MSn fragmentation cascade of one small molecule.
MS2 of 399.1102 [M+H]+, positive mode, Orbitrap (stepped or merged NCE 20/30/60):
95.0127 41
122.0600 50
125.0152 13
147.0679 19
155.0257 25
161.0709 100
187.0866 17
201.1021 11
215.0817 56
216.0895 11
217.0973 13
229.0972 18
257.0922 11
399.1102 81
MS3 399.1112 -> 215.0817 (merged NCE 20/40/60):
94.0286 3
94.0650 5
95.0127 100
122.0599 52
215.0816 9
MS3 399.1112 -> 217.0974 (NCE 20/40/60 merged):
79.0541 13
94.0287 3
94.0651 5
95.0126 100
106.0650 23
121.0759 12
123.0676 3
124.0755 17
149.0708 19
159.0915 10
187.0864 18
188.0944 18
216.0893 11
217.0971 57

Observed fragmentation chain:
C21H20ClN2O4+ -(C9H9ClO2)-> C12H11N2O2+
C21H20ClN2O4+ -(C9H7ClO2)-> C12H13N2O2+
1. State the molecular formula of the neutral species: C21H19ClN2O4
2. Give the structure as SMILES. Cc1ccc(NC(=O)c2ccco2)cc1NC(=O)COc1ccc(Cl)cc1C
